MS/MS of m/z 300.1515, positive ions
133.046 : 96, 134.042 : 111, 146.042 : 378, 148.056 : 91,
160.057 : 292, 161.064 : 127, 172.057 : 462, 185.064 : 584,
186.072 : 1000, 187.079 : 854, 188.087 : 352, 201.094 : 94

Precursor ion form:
[M+H]+
Give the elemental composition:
C17H18FN3O
Write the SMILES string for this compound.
N1(C(=O)c2cc(C3CC3)nc3ccc(F)cc23)CCC(N)C1
Which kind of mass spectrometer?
Bruker timsTOF Pro 2
Energy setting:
60 eV
CCS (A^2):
172.7
